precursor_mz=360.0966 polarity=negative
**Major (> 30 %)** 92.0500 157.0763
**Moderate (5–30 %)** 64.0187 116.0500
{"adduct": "[M-H]-", "neutral_mass": "361.1038", "formula": "C18H14F3N3O2", "fragments": "157.0763 C10H9N2-, 92.0500 C6H6N-, 64.0187 C4H2N-", "smiles": "Cc1cc(C(=O)Nc2ccc(OC(F)F)c(F)c2)nn1-c1ccccc1", "name": "N-[4-(difluoromethoxy)-3-fluorophenyl]-5-methyl-1-phenyl-1H-pyrazole-3-carboxamide", "instrument": "Orbitrap ID-X", "collision_energy": "45% (normalized)"}
